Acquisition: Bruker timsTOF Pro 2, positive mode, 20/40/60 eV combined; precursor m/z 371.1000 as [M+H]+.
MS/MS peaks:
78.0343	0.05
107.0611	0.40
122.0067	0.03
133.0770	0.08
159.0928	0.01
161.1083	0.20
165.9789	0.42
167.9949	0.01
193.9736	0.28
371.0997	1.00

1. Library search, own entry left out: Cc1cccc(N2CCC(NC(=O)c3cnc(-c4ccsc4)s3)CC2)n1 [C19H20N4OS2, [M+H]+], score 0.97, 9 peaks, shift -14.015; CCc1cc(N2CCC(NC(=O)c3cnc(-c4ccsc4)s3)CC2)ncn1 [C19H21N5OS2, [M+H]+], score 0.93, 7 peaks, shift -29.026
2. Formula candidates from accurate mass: C12H17F3N4O4S (+1.3 ppm), C18H18N4OS2 (+1.4 ppm), C8H22ClF2N6O2PS (+2.2 ppm), C15H19F4O4P (-8.1 ppm); 141 CHNOPSFCl formulas within 10 ppm
3. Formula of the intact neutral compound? C18H18N4OS2
4. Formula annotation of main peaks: 193.9736 C8H4NOS2+; 165.9789 C7H4NS2+; 107.0611 C6H7N2+
5. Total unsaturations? 12
6. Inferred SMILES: c1sccc1-c1ncc(C(=O)NC2CCN(c3ccccn3)CC2)s1
